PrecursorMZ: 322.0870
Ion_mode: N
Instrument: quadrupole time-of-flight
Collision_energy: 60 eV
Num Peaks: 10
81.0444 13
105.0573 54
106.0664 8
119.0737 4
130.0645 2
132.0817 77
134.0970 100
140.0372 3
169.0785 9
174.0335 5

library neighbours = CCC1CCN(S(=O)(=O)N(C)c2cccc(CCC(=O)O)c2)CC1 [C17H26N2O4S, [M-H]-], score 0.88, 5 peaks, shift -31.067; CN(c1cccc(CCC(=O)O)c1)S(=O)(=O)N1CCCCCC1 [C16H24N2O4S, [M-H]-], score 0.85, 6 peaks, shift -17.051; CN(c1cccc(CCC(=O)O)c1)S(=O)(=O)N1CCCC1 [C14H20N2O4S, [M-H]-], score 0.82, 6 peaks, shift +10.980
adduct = [M-H]-
candidate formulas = C12H11F2N7O2 (+0.1 ppm), C14H17N3O4S (+0.9 ppm), C11H21ClF3NO2S (+2.8 ppm), C9H12F3N7O3 (-3.4 ppm), C10H13N9O2S (+9.2 ppm); 64 CHNOPSFCl formulas within 10 ppm
formula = C14H17N3O4S
fragments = 134.0970 C9H12N-, 132.0817 C9H10N-, 81.0444 C4H5N2-
smiles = CN(c1cccc(CCC(=O)O)c1)S(=O)(=O)c1ccn(C)n1
